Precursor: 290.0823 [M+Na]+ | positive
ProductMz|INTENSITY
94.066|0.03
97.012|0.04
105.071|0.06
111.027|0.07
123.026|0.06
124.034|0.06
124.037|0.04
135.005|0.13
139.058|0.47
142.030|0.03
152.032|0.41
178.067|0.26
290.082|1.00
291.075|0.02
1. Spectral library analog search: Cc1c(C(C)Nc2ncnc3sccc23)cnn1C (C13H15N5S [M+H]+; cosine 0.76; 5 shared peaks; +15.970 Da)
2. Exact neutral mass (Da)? 267.0929
3. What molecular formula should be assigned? C13H17NO3S
4. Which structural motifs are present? carboxylic acid, amide, thiophene
5. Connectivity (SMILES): Cc1cc(C(C)NC(=O)C2CC2C(=O)O)c(C)s1
6. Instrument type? Bruker timsTOF Pro 2
7. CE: stepped 20/40/60 eV
8. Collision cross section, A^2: 223.8
